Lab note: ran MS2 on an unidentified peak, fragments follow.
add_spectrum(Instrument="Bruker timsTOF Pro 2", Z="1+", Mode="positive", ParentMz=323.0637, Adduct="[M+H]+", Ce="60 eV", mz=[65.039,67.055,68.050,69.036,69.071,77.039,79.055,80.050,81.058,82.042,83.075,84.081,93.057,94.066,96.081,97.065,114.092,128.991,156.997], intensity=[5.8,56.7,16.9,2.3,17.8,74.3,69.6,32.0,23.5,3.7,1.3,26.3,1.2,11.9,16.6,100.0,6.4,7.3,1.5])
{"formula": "C12H16ClFN2O3S", "smiles": "NCC1(NS(=O)(=O)c2cc(F)cc(Cl)c2)CCOCC1"}
